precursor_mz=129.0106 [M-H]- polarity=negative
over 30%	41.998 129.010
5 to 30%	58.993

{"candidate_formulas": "C4H3FN2O2 (+0.2 ppm), C5H7O2P (-3.8 ppm)", "formula": "C4H3FN2O2", "fragments": "41.998 CNO-", "np_class": "Alkaloids > Pseudoalkaloids", "smiles": "c1(=O)[nH]c(=O)[nH]cc1F", "name": "5-Fluorouracil", "reported_from": "Eurycoma longifolia, Penicillium arenicola", "instrument": "Orbitrap ID-X", "collision_energy": "NCE 20/30/60 merged"}
